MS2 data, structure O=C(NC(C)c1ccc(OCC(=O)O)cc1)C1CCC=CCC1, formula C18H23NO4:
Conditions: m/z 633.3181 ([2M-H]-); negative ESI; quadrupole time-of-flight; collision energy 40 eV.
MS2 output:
119.050 41 C8H7O-
133.065 3 C9H9O-
138.092 6 C8H12NO-
258.150 29 C16H20NO2-
316.155 100 C18H22NO4-
